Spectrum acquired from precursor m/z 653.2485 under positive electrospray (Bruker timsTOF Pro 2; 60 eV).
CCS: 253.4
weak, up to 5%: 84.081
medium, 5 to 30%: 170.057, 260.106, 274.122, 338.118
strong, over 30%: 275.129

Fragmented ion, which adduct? [2M+Na]+. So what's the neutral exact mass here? 315.1293. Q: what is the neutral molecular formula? C18H21NO2S. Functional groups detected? amide; benzene ring. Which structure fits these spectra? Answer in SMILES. Cc1ccc(CC(=O)Nc2cccc(CS(C)=O)c2C)cc1.
